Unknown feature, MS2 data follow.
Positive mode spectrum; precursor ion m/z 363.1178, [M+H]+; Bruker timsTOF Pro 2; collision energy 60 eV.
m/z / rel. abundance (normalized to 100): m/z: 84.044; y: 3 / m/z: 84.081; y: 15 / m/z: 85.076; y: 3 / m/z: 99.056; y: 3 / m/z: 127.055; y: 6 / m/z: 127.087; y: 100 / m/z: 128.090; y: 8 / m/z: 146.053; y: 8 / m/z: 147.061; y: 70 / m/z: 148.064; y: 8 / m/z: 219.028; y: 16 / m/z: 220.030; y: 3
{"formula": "C18H19FN2O3S", "groups": "amide; carbamate; benzene ring; thiophene; aryl fluoride", "smiles": "O=C1OCCN1CCCNC(=O)c1cc(C)c(-c2ccc(F)cc2)s1"}
